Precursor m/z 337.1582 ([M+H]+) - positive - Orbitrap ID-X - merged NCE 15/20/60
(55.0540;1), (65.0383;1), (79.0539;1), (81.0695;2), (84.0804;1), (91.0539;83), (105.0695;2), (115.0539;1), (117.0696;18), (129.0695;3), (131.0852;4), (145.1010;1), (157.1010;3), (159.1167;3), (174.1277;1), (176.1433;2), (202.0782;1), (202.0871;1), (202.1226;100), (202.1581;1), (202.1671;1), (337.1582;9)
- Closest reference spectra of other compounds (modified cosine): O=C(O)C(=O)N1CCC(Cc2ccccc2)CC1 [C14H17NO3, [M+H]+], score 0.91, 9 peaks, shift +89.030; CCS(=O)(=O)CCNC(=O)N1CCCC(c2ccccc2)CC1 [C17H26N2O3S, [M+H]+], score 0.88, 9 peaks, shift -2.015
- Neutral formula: C17H24N2O3S
- Precursor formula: C17H25N2O3S+
- For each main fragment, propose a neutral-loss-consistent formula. 202.1226 C13H16NO+, 131.0852 C10H11+, 129.0695 C10H9+, 117.0696 C9H9+, 91.0539 C7H7+
- Write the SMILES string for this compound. c1cccc(CC2CCN(C(=O)NC3CCS(=O)(=O)C3)CC2)c1
